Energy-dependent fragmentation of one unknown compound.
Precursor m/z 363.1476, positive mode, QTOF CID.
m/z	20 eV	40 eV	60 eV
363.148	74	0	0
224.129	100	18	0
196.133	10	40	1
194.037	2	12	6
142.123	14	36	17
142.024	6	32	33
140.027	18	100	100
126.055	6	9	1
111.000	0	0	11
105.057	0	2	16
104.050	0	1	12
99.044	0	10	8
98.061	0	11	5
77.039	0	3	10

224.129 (C12H18NO3+) rules the low-energy spectrum, and 140.027 (C7H7ClN+) rules the high-energy one.
{"adduct": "[M+H]+", "formula": "C19H23ClN2O3", "smiles": "O=C1CC(C(=O)N2CCOC3CCCCC32)CN1c1ccc(Cl)cc1", "name": "1-(4-chlorophenyl)-4-(octahydro-2H-1,4-benzoxazine-4-carbonyl)pyrrolidin-2-one"}
